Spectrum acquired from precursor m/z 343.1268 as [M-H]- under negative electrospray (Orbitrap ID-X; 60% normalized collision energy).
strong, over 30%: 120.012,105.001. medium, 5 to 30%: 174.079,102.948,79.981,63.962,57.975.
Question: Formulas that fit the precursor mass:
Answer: C14H24N4O2S2 (0.0 ppm), C11H20ClF3N6O (+0.4 ppm), C11H25N2O8P (-2.3 ppm), C9H25ClN8S2 (+2.5 ppm), C24H21Cl (+2.6 ppm); 36 CHNOPSFCl formulas within 5 ppm
Question: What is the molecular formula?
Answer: C14H24N4O2S2
Question: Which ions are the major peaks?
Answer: 105.001 C3H5O2S-, 79.981 H2NO2S-, 63.962 O2S-, 57.975 CNS-
Question: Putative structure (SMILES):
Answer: CC(C)(C)c1nnc(N2CCCC(NS(=O)(=O)C3CC3)C2)s1
